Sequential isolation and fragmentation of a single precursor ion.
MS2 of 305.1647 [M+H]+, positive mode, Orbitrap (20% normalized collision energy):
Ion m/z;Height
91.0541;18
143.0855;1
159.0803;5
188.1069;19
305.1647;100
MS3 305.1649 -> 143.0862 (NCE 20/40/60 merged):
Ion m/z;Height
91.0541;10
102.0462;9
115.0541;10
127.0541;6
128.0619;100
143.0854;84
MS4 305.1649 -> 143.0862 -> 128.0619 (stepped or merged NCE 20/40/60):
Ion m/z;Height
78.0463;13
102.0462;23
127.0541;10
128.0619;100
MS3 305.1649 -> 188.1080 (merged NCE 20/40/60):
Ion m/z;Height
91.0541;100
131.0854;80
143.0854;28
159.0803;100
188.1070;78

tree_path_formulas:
C20H21N2O+ -(C9H10N2O)-> C11H11+ -(CH3)-> C10H8+
C20H21N2O+ -(C8H7N)-> C12H14NO+
1. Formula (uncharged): C20H20N2O
2. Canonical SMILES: N#CC1OC2(CCN(Cc3ccccc3)CC2)c2ccccc21
